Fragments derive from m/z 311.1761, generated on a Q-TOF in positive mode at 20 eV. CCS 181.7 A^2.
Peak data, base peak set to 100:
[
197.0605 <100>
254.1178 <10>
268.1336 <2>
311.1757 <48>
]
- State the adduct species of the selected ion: [M+H]+
- Formula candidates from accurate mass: C16H23FN2O3 (-1.4 ppm), C19H22N2O2 (+2.2 ppm), C11H27ClN6S (-5.9 ppm); 25 CHNOPSFCl formulas within 10 ppm
- Elemental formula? C19H22N2O2
- Structural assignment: CN1CCCN(C(=O)c2ccc(Oc3ccccc3)cc2)CC1
